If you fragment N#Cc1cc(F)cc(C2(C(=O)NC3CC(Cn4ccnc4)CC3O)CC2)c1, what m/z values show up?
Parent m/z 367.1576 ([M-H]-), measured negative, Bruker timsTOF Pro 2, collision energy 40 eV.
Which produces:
67.0303 (0.17), 120.0251 (0.35), 134.0409 (0.02), 140.0498 (0.33), 158.0402 (0.26), 160.0565 (1.00), 206.0934 (0.04)
Ion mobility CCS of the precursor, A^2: 193.6
